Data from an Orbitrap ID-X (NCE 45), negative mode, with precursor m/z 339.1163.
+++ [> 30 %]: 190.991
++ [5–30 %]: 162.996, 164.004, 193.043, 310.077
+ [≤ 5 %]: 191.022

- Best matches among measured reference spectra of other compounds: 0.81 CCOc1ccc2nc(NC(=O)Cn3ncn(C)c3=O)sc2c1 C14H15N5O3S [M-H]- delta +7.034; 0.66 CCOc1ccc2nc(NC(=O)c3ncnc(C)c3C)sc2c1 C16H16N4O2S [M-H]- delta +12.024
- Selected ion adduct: [M-H]-
- neutral_monoisotopic_mass: 340.1245
- Suggest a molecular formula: C19H20N2O2S
- Unsaturation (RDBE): 11
- Can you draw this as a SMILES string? c1ccc(C(CC)C(=O)Nc2nc3ccc(OCC)cc3s2)cc1
